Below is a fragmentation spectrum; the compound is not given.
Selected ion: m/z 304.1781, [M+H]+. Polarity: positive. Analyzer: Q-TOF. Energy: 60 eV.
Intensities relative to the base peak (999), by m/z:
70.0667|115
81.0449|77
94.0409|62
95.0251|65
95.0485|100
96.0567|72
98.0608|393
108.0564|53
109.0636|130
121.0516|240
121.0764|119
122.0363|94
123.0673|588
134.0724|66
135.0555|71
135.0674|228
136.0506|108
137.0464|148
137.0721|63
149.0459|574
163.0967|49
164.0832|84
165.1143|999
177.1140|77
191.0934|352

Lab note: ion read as [M+H]+, so M = 304.1781 - 1.0073 = 303.1708 Da.
Candidate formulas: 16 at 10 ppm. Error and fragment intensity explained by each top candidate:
C15H21N5O2 +4.3 ppm, 99%
C10H22ClN9 +7.1 ppm, 61%
C10H19F2N9 -7.7 ppm, 77%
C14H25NO6 +8.7 ppm, 81%
Note: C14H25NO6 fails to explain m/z 121.0764, but C15H21N5O2 accounts for it as C7H9N2+.
Highest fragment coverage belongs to C15H21N5O2, which deviates by +4.3 ppm and has RDBE 8.
Sub-formulas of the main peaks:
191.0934 C9H11N4O+, loss of C6H11NO
165.1143 C8H13N4+, loss of C7H9NO2
149.0459 C6H5N4O+, loss of C9H17NO
123.0673 C5H7N4+, loss of C10H15NO2
98.0608 C5H8NO+, loss of C10H14N4O
Possible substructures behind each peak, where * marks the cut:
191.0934 *C(=O)Nc1cncnc1N1CCCC1
165.1143 *Nc1cncnc1N1CCCC1
Conclusion: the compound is CC(=O)N1CCC(C(=O)Nc2cncnc2N2CCCC2)C1, formula C15H21N5O2.
